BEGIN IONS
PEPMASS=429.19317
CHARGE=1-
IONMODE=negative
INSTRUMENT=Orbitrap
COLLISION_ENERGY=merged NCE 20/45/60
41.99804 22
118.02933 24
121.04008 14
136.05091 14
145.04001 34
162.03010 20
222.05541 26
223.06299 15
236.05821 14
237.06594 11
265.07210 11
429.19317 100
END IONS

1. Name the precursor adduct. [M-H]-
2. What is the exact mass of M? 430.2005
3. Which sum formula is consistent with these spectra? C25H26N4O3
4. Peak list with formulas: 236.05821 C14H8N2O2-; 222.05541 C14H8NO2-; 162.03010 C7H4N3O2-; 145.04001 C8H5N2O-; 136.05091 C6H6N3O-; 121.04008 C6H5N2O-; 118.02933 C7H4NO-; 41.99804 CNO-
5. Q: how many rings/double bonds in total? 15
6. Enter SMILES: CCCCCOc1ccc(C2Nc3ccccc3C(=O)N2NC(=O)c2ccncc2)cc1
7. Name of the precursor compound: N-(4-oxo-2-[4-(pentyloxy)phenyl]-1,4-dihydro-3(2H)-quinazolinyl)isonicotinamide
